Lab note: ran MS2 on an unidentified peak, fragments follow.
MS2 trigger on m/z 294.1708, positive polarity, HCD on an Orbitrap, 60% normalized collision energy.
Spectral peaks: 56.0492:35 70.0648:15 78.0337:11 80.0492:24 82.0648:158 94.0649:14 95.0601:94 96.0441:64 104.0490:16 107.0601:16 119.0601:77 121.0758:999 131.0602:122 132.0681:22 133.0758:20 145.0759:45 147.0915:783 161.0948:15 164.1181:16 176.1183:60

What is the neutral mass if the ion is [M+H]+? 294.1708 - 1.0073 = 293.1635 Da.
Mass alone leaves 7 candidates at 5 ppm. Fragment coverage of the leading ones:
C9H23N7O2S +0.4 ppm, 15%
C17H19N5 -1.8 ppm, 98%
C16H23NO4 +2.8 ppm, 13%
C14H25F2NOS +3.5 ppm, 12%
Second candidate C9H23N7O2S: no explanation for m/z 176.1183. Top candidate C17H19N5: C10H14N3+.
Taking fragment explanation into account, C17H19N5 ranks highest (-1.8 ppm; RDBE 11).
Peak-by-peak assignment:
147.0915 C9H11N2+, loss of C8H9N3
131.0602 C8H7N2+, loss of C9H13N3
121.0758 C7H9N2+, loss of C10H11N3
95.0601 C5H7N2+, loss of C12H13N3
82.0648 C5H8N+, loss of C12H12N4
Matched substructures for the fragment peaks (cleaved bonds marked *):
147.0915 *CCN(CC*)c1ccccn1
131.0602 *Cc1nc2ccccc2[nH]1
Class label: Diazinanes / Piperazines
These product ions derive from c1ccc(N2CCN(Cc3nc4ccccc4[nH]3)CC2)nc1, molecular formula C17H19N5.
